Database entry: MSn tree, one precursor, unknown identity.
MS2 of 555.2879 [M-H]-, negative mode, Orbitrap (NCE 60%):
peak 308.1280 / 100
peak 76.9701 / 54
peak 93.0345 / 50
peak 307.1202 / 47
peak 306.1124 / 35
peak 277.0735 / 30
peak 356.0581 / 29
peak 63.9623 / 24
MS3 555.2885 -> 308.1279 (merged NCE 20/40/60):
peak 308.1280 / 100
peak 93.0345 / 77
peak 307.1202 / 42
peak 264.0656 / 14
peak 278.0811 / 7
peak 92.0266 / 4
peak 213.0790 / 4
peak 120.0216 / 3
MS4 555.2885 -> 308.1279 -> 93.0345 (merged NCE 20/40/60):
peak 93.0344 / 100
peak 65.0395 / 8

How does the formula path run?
C31H43N2O5S- -(C12H25NO2S)-> C19H18NO3- -(C13H13NO2)-> C6H5O-
Composition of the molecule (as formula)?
C31H44N2O5S
What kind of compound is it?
Carbonyl compounds
In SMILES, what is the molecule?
CCCCc1oc2ccc(NS(C)(=O)=O)cc2c1C(=O)c1ccc(OCCCN(CCCC)CCCC)cc1
What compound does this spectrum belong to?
Dronedarone
